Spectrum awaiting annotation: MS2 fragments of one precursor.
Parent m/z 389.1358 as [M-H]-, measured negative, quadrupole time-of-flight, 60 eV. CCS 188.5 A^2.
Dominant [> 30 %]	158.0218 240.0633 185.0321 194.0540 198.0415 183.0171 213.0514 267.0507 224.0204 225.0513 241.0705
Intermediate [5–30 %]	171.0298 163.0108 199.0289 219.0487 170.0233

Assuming [M-H]-, what neutral mass results? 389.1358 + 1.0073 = 390.1431 Da.
The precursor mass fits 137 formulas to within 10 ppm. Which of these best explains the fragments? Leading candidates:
C15H19ClN10O -0.3 ppm, 99%
C19H22N2O7 +1.0 ppm, 99%
C20H26N2O2S2 -1.3 ppm, 99%
C20H18N6O3 -2.5 ppm, 97%
C18H17F3N6O +3.8 ppm, 99%
Fragment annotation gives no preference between C18H17F3N6O and C19H22N2O7; C18H17F3N6O is the formula (+3.8 ppm, RDBE 12).
What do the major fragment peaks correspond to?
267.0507 C11H6F3N4O-, loss of C7H10N2
219.0487 C10H5F2N4-, loss of C8H11FN2O
194.0540 C9H6F2N3-, loss of C9H10FN3O
170.0233 C8H3F3N-, loss of C10H13N5O
158.0218 C7H3F3N-, loss of C11H13N5O
Note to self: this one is C#CCCC1(CCC(=O)Nc2cc(-c3n[nH]c(C)n3)cc(C(F)(F)F)c2)N=N1, C18H17F3N6O.
